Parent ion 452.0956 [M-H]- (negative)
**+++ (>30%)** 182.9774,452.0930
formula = C22H20ClN5O2S
class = Indazoles
smiles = O=C(Cn1nc(C(=O)N2CCCCC2)c2ccccc21)Nc1nc2ccc(Cl)cc2s1
name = N~1~-(6-CHLORO-1,3-BENZOTHIAZOL-2-YL)-2-[3-(PIPERIDINOCARBONYL)-1H-INDAZOL-1-YL]ACETAMIDE
instrument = Orbitrap ID-X
collision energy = 20% (normalized)
